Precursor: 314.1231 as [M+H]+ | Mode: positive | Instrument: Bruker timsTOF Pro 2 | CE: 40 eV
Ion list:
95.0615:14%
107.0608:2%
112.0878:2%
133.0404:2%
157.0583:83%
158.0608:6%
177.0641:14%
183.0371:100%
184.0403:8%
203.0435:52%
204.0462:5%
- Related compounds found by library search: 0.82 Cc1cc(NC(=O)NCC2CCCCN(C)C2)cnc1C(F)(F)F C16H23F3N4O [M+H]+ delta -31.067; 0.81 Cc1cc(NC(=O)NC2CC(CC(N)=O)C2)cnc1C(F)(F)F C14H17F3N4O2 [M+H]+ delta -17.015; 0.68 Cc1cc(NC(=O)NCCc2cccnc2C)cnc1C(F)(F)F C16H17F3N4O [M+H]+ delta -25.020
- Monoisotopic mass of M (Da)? 313.1150
- Which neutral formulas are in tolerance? C14H19NO7 (-1.0 ppm), C13H14F3N5O (+2.5 ppm), C12H19ClF3N3O (-3.4 ppm), C11H19N7S2 (+4.8 ppm), C18H19NO2S (+6.9 ppm); 36 CHNOPSFCl formulas within 10 ppm
- What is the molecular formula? C13H14F3N5O
- Determine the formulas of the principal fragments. 203.0435 C8H6F3N2O+, 183.0371 C8H5F2N2O+, 177.0641 C7H8F3N2+
- How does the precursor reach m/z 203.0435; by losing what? C5H9N3
- List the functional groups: urea, pyridine, pyrazole, trifluoromethyl
- Candidate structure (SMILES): Cc1cc(NC(=O)NCCc2cn[nH]c2)cnc1C(F)(F)F
